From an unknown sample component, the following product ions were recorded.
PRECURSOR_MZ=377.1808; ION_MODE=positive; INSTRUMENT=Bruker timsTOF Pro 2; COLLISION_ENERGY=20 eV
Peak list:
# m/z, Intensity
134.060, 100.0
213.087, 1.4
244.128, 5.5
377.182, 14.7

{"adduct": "[M+H]+", "formula": "C19H25FN4OS", "smiles": "FC1CC(CN(C)C(=O)CCc2ccccn2)N(Cc2csc(C)n2)C1"}
